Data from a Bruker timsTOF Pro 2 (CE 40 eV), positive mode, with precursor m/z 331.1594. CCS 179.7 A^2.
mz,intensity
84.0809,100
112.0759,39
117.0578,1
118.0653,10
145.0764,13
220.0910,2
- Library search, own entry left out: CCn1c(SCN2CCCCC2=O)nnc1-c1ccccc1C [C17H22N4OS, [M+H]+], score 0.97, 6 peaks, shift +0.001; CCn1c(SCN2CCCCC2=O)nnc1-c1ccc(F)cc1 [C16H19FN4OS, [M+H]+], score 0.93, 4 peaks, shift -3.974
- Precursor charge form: [M+H]+
- Proposed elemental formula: C17H22N4OS
- Marker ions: 84.0809 = tetrahydropyridinium (piperidine type)
- Structural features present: lactam; thioether; benzene ring
- What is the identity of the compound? 1-({[4-ethyl-5-(4-methylphenyl)-4H-1,2,4-triazol-3-yl]sulfanyl}methyl)piperidin-2-one
- Molecular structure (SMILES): C1(=O)CCCCN1CSc1nnc(-c2ccc(C)cc2)n1CC
